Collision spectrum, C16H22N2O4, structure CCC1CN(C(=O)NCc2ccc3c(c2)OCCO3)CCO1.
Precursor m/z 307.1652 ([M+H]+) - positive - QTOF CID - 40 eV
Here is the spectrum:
strong (>30%): 149.0602 [C9H9O2+]
medium (5-30%): 70.0290 [C3H4NO+] 121.0651 [C8H9O+] 123.0442 [C7H7O2+] 142.0865 [C7H12NO2+]
weak (<5%): 77.0388 [C6H5+] 93.0704 [C7H9+] 116.1073 [C6H14NO+]
Collision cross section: 176.1
